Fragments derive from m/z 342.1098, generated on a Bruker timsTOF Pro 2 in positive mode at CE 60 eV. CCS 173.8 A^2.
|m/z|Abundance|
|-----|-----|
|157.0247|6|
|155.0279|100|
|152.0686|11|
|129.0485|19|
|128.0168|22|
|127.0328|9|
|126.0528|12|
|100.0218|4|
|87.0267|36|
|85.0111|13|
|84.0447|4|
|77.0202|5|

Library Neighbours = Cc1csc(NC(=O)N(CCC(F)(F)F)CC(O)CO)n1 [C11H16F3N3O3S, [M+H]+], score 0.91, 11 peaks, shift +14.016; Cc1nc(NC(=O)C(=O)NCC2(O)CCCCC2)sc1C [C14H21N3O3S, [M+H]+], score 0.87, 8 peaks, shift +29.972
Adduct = [M+H]+
Candidate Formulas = C12H18F3N3O3S (+1.3 ppm), C17H15F4NO2 (-4.0 ppm), C14H19ClF3NO3 (+5.8 ppm), C12H16ClN7O3 (+6.5 ppm), C15H15N7OS (-9.8 ppm); 76 CHNOPSFCl formulas within 10 ppm
Formula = C12H18F3N3O3S
Fragments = 155.0279 C6H7N2OS+; 152.0686 C6H9F3N+; 129.0485 C5H9N2S+; 127.0328 C5H7N2S+; 126.0528 C4H7F3N+
Name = 3-[(2S)-2,3-dihydroxypropyl]-1-(4,5-dimethyl-1,3-thiazol-2-yl)-3-(3,3,3-trifluoropropyl)urea
Smiles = Cc1nc(NC(=O)N(CCC(F)(F)F)CC(O)CO)sc1C
